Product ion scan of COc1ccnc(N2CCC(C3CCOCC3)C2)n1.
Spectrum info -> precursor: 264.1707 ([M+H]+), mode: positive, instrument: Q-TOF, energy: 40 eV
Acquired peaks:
'93.0704': 3 (C7H9+)
'109.0404': 39 (C5H5N2O+)
'126.0669': 7 (C5H8N3O+)
'138.0667': 100 (C6H8N3O+)
'152.0822': 4 (C7H10N3O+)
'164.0827': 5 (C8H10N3O+)
'176.0824': 3 (C9H10N3O+)
'178.0979': 10 (C9H12N3O+)
'195.1499': 11
'234.1245': 4 (C12H16N3O2+)
'262.1553': 5
'264.1711': 49 (C14H22N3O2+)
